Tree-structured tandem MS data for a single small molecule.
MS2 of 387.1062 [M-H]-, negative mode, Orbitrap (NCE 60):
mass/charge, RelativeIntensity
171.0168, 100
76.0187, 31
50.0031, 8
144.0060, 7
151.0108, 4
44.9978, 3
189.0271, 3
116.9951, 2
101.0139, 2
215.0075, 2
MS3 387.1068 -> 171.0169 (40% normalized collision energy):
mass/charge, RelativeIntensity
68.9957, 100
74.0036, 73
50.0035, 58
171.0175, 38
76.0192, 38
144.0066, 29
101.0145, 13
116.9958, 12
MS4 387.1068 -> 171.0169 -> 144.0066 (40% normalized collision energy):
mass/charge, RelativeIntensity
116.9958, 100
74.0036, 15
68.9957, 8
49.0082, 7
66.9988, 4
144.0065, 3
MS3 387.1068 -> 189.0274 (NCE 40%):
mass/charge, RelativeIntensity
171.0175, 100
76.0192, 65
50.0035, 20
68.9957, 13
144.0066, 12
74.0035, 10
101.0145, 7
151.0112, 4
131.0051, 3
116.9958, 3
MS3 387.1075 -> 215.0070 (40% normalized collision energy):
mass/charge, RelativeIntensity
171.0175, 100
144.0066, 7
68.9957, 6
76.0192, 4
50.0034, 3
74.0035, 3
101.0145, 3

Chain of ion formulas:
C19H14F3N4O2- -(C12H12N2O2)-> C7H2F3N2- -(CHN)-> C6HF3N-
What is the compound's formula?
C19H15F3N4O2
Identify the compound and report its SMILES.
N#Cc1cc(C(=O)Nc2cccc(CN3CCCC3=O)c2)cnc1C(F)(F)F
